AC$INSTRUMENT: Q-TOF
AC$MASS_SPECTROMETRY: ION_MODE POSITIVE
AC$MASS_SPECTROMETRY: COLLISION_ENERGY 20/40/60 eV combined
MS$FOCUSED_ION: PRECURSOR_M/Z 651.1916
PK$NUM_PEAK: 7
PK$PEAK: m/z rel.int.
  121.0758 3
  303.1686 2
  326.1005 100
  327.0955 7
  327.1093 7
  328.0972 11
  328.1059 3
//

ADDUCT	[2M+H]+
FORMULA	C14H19N3O2S2
GROUPS	sulfonamide; thiophene; imidazole
SMILES	Cc1ccc(S(=O)(=O)N(C)CC2CCc3nccn3C2)s1
